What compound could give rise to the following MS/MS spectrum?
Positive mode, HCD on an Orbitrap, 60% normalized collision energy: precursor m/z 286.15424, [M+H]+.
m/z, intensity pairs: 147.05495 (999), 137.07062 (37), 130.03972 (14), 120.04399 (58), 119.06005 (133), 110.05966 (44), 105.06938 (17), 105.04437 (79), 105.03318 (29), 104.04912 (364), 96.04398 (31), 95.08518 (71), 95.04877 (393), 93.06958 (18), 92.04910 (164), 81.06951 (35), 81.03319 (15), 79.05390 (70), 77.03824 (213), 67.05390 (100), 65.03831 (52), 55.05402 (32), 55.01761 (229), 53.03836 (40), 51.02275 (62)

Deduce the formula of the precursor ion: C16H20N3O2+. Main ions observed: 147.05495 C8H7N2O+, 104.04912 C7H6N+, 95.04877 C6H7O+. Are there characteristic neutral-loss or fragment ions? 77.03824 = phenyl. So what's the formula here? C16H19N3O2. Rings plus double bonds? 9. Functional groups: amide, aniline nitrogen, benzene ring. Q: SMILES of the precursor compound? Nc1noc2cc(CNC(=O)C3CC34CCCC4)ccc12. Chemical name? N-[(3-amino-1,2-benzoxazol-6-yl)methyl]spiro[2.4]heptane-1-carboxamide.
